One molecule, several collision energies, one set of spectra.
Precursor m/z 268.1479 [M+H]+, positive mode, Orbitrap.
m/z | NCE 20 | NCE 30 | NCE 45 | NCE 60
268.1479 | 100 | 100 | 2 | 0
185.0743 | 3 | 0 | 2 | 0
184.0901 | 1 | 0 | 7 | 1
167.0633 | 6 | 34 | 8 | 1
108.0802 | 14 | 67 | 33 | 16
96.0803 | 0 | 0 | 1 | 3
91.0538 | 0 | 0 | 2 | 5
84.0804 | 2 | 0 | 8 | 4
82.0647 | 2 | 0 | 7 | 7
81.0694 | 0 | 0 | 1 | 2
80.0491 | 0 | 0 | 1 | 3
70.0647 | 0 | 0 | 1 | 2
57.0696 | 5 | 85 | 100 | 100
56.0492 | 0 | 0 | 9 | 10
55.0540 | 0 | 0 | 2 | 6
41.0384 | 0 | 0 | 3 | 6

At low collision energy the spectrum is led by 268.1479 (C13H22N3OS+); at high energy, 57.0696 (C4H9+) takes over.
Fragments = 167.0633 C8H11N2S+; 57.0696 C4H9+; 56.0492 C3H6N+
Formula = C13H21N3OS
Smiles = CC(C)(C)C(=O)Nc1ncc(C2CCNCC2)s1
